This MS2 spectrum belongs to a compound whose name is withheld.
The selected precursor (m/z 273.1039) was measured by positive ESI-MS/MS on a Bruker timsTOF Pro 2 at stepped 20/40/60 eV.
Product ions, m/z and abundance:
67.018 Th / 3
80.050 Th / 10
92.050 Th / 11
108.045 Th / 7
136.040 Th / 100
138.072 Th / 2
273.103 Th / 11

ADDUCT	[M+H]+
FORMULA	C15H13FN2O2
SMILES	c1(C)cc(=O)c(C(=O)N2CCc3ccc(F)cc32)c[nH]1
